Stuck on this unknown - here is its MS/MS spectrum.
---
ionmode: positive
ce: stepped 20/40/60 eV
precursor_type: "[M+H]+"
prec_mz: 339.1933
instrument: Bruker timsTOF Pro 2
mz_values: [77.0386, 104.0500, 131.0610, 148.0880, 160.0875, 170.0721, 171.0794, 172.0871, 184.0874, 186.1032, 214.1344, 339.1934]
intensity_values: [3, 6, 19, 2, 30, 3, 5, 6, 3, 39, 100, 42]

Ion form [M+H]+; neutral M computed as 339.1933 - 1.0073 = 338.1860.
The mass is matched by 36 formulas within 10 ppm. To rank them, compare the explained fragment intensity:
C18H22N6O +1.5 ppm, 100%
C18H27FN2OS +9.5 ppm, 100%
C15H23FN6O2 -1.9 ppm, 97%
C16H27N4O2P -3.4 ppm, 97%
C15H26N6OS -8.4 ppm, 97%
Tie-break: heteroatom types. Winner C18H22N6O (+1.5 ppm, RDBE 11); runner-up C18H27FN2OS needs more element kinds.
Fragment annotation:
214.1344 C13H16N3+, loss of C5H7N3O
186.1032 C11H12N3+, loss of C7H11N3O
160.0875 C9H10N3+, loss of C9H13N3O
131.0610 C8H7N2+, loss of C10H16N4O
104.0500 C7H6N+, loss of C11H17N5O
So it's CNC(=O)c1ccn(C2CCCN(c3cc(C)nc(C)c3C#N)C2)n1, which fits C18H22N6O.
Stereo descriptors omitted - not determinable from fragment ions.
